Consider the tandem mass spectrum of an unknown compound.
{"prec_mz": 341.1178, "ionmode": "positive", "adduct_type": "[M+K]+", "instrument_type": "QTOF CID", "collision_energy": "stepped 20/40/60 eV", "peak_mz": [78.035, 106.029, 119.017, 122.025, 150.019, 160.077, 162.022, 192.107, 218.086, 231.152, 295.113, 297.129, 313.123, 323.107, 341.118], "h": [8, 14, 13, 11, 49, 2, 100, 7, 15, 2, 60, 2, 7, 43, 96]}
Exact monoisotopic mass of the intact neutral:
302.1543
Precursor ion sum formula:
C16H19FKN4O+
Assign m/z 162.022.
C8H3FN2O+
Which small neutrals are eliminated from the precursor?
H2O (water) to 323.107, CO (carbon monoxide) to 313.123
Give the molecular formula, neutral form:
C16H19FN4O
RDB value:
9
Which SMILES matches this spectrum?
Cc1c(NC2CCCN(c3ccccc3F)C2=O)cnn1C
